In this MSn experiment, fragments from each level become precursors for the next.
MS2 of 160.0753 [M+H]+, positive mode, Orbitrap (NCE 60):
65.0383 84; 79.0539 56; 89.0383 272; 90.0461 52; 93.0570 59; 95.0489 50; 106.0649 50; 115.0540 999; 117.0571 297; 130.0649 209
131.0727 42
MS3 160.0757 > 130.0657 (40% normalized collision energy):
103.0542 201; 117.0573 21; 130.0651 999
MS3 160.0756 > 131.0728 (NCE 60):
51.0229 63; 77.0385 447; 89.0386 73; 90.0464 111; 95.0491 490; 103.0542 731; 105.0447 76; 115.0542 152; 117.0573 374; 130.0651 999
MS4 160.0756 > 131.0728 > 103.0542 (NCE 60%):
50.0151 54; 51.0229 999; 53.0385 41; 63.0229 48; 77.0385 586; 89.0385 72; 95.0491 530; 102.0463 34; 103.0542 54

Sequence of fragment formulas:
C10H10NO+ -(CH2O)-> C9H8N+
C10H10NO+ -(CHO)-> C9H9N+ -(CH2N)-> C8H7+
FORMULA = C10H9NO
SMILES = Nc1cccc(-c2ccco2)c1
NAME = 3-(furan-2-yl)aniline
